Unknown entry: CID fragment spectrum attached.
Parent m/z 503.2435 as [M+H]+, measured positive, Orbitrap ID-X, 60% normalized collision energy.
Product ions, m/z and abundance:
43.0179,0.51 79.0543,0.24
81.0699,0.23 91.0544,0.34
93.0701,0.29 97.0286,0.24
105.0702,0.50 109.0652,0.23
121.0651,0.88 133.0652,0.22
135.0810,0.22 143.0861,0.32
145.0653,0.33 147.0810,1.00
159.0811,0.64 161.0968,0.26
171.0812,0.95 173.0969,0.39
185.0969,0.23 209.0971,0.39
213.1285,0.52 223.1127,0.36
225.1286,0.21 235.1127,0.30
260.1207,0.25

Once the [M+H]+ adduct is accounted for, M = 503.2435 - 1.0073 = 502.2362 Da.
131 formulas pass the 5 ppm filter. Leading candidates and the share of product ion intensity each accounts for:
C24H34N6O4S 0.0 ppm, 100%
C26H37F3O4S -0.5 ppm, 100%
C22H28F2N10O2 -0.5 ppm, 100%
C28H35FO7 -0.9 ppm, 100%
Fragment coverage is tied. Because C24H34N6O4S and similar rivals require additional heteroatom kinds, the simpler C28H35FO7 is chosen (-0.9 ppm; RDBE 11).
Which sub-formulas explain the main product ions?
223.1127 C13H16FO2+, loss of C15H20O5
209.0971 C12H14FO2+, loss of C16H22O5
147.0810 C10H11O+, loss of C18H25FO6
145.0653 C10H9O+, loss of C18H27FO6
143.0861 C8H12FO+, loss of C20H24O6
121.0651 C8H9O+, loss of C20H27FO6
105.0702 C8H9+, loss of C20H27FO7
91.0544 C7H7+, loss of C21H29FO7
43.0179 C2H3O+, loss of C26H33FO6
Matched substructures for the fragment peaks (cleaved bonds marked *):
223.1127 *CC(O)C1(F)C(*)CCC2=CC(=O)C=CC21C
209.0971 *C(O)C1(F)C(*)CCC2=CC(=O)C=CC21C
121.0651 *CC1=CC(=O)C=CC1(*)C
Assigned: amcinonide / C28H35FO7 / CC(=O)OCC(=O)C12OC3(CCCC3)OC1CC1C3CCC4=CC(=O)C=CC4(C)C3(F)C(O)CC12C
Likely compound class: Pregnane steroids
